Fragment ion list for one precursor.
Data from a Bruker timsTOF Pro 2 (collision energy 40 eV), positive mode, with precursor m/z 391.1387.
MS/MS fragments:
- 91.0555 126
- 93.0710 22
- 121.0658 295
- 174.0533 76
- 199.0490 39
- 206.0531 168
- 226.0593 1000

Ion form [M+H]+; neutral M computed as 391.1387 - 1.0073 = 390.1314.
Mass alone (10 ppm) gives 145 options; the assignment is C19H17F3N4O2, error +2.7 ppm, RDBE 12.
Explained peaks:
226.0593 C10H7F3N3+, loss of C9H11NO2
174.0533 C8H7F3N+, loss of C11H11N3O2
Portions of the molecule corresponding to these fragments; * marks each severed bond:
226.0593 *C(c1cccc(C(F)(F)F)c1)c1nnc[nH]1
174.0533 *NC(*)c1cccc(C(F)(F)F)c1
So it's COc1ccccc1CC(=O)NC(c1cccc(C(F)(F)F)c1)c1nnc[nH]1, which fits C19H17F3N4O2.
Record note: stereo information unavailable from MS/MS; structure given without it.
